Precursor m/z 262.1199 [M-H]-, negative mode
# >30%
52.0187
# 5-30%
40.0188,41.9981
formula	C13H17N3O3
diagnostic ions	41.9981 = cyanate
smiles	Cc1ccc(C(=O)N2CCCC(C)(C(=O)O)C2)nn1
instrument	Orbitrap ID-X
collision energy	NCE 60%
